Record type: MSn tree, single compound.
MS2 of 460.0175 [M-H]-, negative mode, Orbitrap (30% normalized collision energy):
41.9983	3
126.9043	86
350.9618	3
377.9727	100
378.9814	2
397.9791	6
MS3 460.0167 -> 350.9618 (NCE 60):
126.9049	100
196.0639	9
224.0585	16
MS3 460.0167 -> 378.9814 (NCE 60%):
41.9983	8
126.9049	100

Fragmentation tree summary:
C16H16FIN3O4- -(C3H8FNO2)-> C13H8IN2O2-
formula: C16H17FIN3O4
class: Pyridinecarboxylic acids and derivatives
smiles: Cc1cc(C(=O)NOCCO)c(Nc2ccc(I)cc2F)n(C)c1=O
